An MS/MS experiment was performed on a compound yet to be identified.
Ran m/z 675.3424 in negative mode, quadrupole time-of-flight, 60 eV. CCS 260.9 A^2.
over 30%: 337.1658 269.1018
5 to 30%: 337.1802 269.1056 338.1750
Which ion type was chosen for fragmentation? [2M-H]-. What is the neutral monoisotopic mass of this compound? 338.1743. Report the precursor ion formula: C38H43N8O4-. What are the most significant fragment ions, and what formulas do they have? 337.1658 C19H21N4O2-, 269.1056 C14H13N4O2-. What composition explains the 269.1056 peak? C14H13N4O2-. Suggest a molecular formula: C19H22N4O2. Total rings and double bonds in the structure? 11. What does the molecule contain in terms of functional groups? amide, benzene ring, imidazole. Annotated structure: Cn1cccc1CNC(=O)c1ccc2c(c1)[nH]c(=O)n2C1CCCC1.
